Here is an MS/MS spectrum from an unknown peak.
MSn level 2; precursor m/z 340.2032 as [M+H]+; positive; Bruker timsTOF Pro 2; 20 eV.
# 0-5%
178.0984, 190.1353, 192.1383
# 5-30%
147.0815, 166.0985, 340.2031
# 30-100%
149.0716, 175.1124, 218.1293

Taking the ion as [M+H]+, the neutral mass is 340.2032 - 1.0073 = 339.1959 Da.
Of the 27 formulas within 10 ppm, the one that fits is C20H25N3O2 (+3.7 ppm, RDBE 10).
Candidate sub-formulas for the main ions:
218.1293 C12H16N3O+, loss of C8H10O
178.0984 C9H12N3O+, loss of C11H14O
175.1124 C12H15O+, loss of C8H11N3O
166.0985 C8H12N3O+, loss of C12H14O
149.0716 C8H9N2O+, loss of C12H17NO
147.0815 C10H11O+, loss of C10H15N3O
Rough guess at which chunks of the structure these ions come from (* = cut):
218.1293 *C1CCCN1C(=O)c1[nH]nc2c1CCCC2
178.0984 *CN(*)C(=O)c1[nH]nc2c1CCCC2
175.1124 *CCCC(*)c1ccc(OCC)cc1
166.0985 *N(*)C(=O)c1[nH]nc2c1CCCC2
Everything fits CCOc1ccc(C2CCCN2C(=O)c2[nH]nc3c2CCCC3)cc1, a C20H25N3O2 molecule.
